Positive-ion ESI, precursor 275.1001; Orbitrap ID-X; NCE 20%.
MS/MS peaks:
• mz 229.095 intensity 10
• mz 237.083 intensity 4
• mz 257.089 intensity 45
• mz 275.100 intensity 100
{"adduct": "[M+H]+", "formula": "C12H13F3N2O2", "smiles": "c1(C(F)(F)F)cccnc1N1CCCC(C(=O)O)C1", "name": "1-[3-(trifluoromethyl)pyridin-2-yl]piperidine-3-carboxylic acid"}
